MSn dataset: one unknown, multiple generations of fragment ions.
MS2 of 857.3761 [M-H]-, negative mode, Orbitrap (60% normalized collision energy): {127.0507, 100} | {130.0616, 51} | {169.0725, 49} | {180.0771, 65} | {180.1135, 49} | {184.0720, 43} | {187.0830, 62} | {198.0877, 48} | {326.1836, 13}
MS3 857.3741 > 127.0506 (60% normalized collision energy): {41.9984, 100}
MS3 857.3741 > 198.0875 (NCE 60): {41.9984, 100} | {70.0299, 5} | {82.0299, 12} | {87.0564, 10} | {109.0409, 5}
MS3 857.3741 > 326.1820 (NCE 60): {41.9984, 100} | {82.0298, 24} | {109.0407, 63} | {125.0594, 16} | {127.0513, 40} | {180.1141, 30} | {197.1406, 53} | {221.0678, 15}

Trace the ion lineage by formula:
C33H53N12O15- -(C28H46N10O13)-> C5H7N2O2-
C33H53N12O15- -(C25H41N9O12)-> C8H12N3O3-
Which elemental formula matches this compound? C33H54N12O15. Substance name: Nonathymulin. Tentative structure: CC(NC(=O)C1CCC(=O)N1)C(=O)NC(CCCCN)C(=O)NC(CO)C(=O)NC(CCC(N)=O)C(=O)NCC(=O)NCC(=O)NC(CO)C(=O)NC(CC(N)=O)C(=O)O.
